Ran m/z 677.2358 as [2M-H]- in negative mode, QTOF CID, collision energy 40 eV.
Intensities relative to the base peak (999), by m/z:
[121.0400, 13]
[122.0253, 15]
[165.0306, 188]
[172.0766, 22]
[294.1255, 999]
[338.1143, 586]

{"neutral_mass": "339.1219", "precursor_ion": "C36H33N6O8-", "fragments": "338.1143 C18H16N3O4-, 294.1255 C17H16N3O2-, 165.0306 C7H5N2O3-", "formula": "C18H17N3O4", "rdbe": "12", "groups": "carboxylic acid, amide, lactam, benzene ring, pyridine", "smiles": "CC(NC(=O)c1ccc(C(=O)O)nc1)c1ccc2c(c1)CCC(=O)N2", "name": "5-{[1-(2-oxo-1,2,3,4-tetrahydroquinolin-6-yl)ethyl]carbamoyl}pyridine-2-carboxylic acid"}
